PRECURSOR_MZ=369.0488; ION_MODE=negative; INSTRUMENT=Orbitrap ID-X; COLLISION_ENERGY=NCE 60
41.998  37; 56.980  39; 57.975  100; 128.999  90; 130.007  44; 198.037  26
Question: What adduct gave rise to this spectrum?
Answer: [M-H]-
Question: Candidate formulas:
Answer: C17H14N4O2S2 (+0.7 ppm), C15H21Cl2FO3S (-3.2 ppm), C12H15ClF3N4O2P (-3.4 ppm); 92 CHNOPSFCl formulas within 5 ppm
Question: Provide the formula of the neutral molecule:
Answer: C17H14N4O2S2
Question: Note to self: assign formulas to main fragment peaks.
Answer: 41.998 CNO-
Question: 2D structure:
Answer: NC(=O)CSc1nnc(CN2c3ccccc3Sc3ccccc32)o1
Question: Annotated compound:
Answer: 2-{[5-(10H-phenothiazin-10-ylmethyl)-1,3,4-oxadiazol-2-yl]sulfanyl}acetamide
